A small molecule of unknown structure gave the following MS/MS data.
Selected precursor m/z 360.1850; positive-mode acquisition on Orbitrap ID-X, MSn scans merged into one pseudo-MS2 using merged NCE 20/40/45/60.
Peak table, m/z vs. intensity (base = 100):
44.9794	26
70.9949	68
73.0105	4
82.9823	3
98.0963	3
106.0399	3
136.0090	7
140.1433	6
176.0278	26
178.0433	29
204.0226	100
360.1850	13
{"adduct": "[M+H]+", "neutral_mass": "359.1780", "formula": "C18H25N5OS", "smiles": "s1c(-c2ncccn2)nc(C)c1C(=O)NCC1CCCN(C(C)C)C1"}
